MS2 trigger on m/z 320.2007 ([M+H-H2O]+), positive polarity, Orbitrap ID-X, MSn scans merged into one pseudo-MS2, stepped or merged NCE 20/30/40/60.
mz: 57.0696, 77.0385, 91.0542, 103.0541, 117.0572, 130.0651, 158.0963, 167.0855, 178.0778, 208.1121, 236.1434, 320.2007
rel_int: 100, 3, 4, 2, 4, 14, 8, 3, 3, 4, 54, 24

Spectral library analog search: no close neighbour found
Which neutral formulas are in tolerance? C22H27NO2 (-0.6 ppm), C17H30F3NS (-3.3 ppm), C16H33Cl2N3 (-3.5 ppm); 12 CHNOPSFCl formulas within 5 ppm
Top-ranked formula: C22H27NO2
Any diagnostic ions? 77.0385 = phenyl; 57.0696 = butyl cation
Groups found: amide, alcohol, benzene ring, pyrrolidine
Structure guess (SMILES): CC(C)(C)C(=O)N1CCCC1C(O)(c1ccccc1)c1ccccc1
